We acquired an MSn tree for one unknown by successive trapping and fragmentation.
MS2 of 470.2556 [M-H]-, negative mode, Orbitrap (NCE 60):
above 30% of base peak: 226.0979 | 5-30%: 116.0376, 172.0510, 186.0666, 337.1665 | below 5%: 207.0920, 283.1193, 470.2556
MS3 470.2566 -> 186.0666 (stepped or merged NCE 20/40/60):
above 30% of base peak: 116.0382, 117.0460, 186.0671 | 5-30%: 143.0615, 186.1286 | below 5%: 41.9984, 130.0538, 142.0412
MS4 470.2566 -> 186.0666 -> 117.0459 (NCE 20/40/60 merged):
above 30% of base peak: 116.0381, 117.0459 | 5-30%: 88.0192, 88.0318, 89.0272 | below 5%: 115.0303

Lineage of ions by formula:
C28H32N5O2- -(C18H24N2O)-> C10H8N3O- -(C3H3NO)-> C7H5N2-
Formula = C28H33N5O2
Smiles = c1n[nH]c2ccc(C(=O)N3CCCC(C(=O)N4CCC(N5c6ccccc6CC5C)CC4)C3)cc12
